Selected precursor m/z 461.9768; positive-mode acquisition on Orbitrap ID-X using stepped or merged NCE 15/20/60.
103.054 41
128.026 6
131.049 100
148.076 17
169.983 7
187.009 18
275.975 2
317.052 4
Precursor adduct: [M+H]+
Neutral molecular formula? C18H15Cl4N3OS
Major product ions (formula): 187.009 C7H8ClN2S+, 169.983 C7H5ClNS+, 148.076 C9H10NO+, 131.049 C9H7O+, 103.054 C8H7+
Q: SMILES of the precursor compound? O=C(C=Cc1ccccc1)NC(NC(=S)Nc1ccc(Cl)cc1)C(Cl)(Cl)Cl
